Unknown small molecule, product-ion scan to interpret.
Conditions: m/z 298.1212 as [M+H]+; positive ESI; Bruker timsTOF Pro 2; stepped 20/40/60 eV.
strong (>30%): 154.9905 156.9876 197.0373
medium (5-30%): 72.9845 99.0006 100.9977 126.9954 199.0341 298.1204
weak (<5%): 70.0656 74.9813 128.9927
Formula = C15H20ClNO3
Smiles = C1CC(COC)N1C(=O)c1ccc(OC(C)C)cc1Cl
